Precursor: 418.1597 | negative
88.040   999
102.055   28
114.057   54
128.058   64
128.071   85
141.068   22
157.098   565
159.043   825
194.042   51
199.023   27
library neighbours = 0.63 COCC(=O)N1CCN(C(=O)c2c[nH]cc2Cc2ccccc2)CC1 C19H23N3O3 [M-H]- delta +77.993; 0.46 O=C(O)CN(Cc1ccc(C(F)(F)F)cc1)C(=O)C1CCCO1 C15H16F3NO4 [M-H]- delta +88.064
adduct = [M+HCOO]-
formula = C17H22F3N3O3
precursor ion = C18H23F3N3O5-
fragments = 159.043 C8H6F3-, 157.098 C7H13N2O2-, 128.071 C6H10NO2-, 114.057 C5H8NO2-, 88.040 C3H6NO2-
smiles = COCC(=O)N1CCN(C(=O)NCc2ccc(C(F)(F)F)cc2C)CC1
instrument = Bruker timsTOF Pro 2
collision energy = 60 eV
ccs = 199.9
